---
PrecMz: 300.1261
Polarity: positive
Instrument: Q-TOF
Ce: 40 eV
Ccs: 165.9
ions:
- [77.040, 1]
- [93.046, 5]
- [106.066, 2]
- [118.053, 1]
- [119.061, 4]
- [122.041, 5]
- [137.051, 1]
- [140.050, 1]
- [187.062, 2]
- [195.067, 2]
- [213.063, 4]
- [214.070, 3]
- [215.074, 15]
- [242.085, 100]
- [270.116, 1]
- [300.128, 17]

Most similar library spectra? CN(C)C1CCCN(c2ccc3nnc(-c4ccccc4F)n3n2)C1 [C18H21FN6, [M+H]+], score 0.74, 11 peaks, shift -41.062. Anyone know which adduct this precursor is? [M+H]+. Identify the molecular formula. C15H14FN5O. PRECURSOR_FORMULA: C15H15FN5O+. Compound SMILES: OCC1CN(c2ccc3nnc(-c4ccccc4F)n3n2)C1.
